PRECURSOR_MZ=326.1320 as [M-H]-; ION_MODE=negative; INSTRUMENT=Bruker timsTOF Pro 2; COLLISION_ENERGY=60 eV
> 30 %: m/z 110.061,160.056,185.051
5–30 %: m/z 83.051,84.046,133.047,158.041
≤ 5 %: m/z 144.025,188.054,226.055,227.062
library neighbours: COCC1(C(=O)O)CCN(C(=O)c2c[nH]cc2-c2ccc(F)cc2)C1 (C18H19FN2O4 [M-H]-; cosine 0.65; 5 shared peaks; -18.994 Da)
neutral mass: 327.1383
candidate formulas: C16H23FNO3P (-2.1 ppm), C18H18FN3O2 (+3.0 ppm), C10H17N9O4 (-3.3 ppm), C10H22FN5O4S (+5.0 ppm); 42 CHNOPSFCl formulas within 10 ppm
formula: C18H18FN3O2
precursor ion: C18H17FN3O2-
fragments: 185.051 C11H6FN2-; 160.056 C10H7FN-; 110.061 C6H8NO-
smiles: O=C(NC1CN(C(=O)c2c[nH]cc2-c2ccc(F)cc2)C1)C1CC1
